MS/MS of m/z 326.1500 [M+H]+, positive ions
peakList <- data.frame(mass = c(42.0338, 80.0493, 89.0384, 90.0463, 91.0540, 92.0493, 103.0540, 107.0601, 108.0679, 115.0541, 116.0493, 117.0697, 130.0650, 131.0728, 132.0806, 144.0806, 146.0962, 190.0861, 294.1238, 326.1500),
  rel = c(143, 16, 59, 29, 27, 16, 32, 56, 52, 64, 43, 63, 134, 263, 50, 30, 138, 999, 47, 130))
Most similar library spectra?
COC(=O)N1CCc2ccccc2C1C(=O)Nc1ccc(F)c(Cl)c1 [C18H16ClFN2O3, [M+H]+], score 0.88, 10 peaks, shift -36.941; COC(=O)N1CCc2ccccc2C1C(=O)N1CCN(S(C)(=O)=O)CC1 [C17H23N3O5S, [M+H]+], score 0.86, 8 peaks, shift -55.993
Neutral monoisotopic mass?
325.1426
Which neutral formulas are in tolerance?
C18H19N3O3 (+0.3 ppm), C10H21ClFN7O2 (-0.6 ppm), C12H25Cl2N5O (-2.7 ppm), C15H26ClF2NS (-4.7 ppm); 20 CHNOPSFCl formulas within 5 ppm
Which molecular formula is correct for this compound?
C18H19N3O3
Molecular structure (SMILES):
c1cnccc1CNC(=O)C1c2ccccc2CCN1C(=O)OC
Which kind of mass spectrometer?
Orbitrap ID-X, MSn scans merged into one pseudo-MS2
Energy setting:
NCE 20/30/40/60 merged
